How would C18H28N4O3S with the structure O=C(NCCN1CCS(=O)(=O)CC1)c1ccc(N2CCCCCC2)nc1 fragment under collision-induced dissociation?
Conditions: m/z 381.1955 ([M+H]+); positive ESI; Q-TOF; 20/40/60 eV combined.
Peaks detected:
small (below 5%): m/z 121.0403 [C6H5N2O+],133.0401 [C7H5N2O+],164.0829 [C8H10N3O+],176.0824 [C9H10N3O+],176.1315 [C11H16N2+]
medium (5-30%): m/z 98.0972 [C6H12N+],246.1600 [C14H20N3O+]
large (above 30% of base peak): m/z 203.1184 [C12H15N2O+],381.1958 [C18H29N4O3S+]
CCS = 195.2
